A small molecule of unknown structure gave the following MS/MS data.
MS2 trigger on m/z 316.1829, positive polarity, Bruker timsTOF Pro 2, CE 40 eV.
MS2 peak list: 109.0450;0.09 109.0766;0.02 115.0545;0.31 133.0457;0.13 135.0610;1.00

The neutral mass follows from [M+H]+ as 316.1829 - 1.0073 = 315.1756 Da.
23 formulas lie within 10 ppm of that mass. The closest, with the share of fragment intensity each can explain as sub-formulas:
C15H23F2N3O2 -0.7 ppm, 71%
C8H23F2N9S -2.8 ppm, 93%
C18H22FN3O +3.0 ppm, 100%
C8H20F3N9O +4.2 ppm, 93%
C11H19F2N9 +7.9 ppm, 100%
Coverage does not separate C18H22FN3O from C11H19F2N9; the formula is C18H22FN3O (+3.0 ppm, RDBE 9).
Assigned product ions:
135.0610 C9H8F+, loss of C9H15N3O
133.0457 C9H6F+, loss of C9H17N3O
115.0545 C9H7+, loss of C9H16FN3O
109.0450 C7H6F+, loss of C11H17N3O; fluorobenzyl
Which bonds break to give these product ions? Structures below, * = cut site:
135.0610 *CC=Cc1ccc(F)cc1
133.0457 *CC=Cc1ccc(F)cc1
115.0545 *CC=Cc1ccc(*)cc1
What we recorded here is (2S,3S)-2-(1-ethyl-1H-imidazol-2-yl)-N-[3-(4-fluorophenyl)prop-2-en-1-yl]oxolan-3-amine, with formula C18H22FN3O and SMILES CCn1ccnc1C1OCCC1NCC=Cc1ccc(F)cc1.
